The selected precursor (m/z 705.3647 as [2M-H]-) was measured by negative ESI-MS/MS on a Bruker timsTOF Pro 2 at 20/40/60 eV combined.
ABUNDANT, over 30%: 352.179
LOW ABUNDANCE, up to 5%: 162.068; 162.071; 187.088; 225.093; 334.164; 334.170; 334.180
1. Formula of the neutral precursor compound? C19H23N5O2
2. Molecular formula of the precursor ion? C38H45N10O4-
3. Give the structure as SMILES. CCn1c(C(=O)NCC2CC(c3nnc[nH]3)CC2O)cc2ccccc21
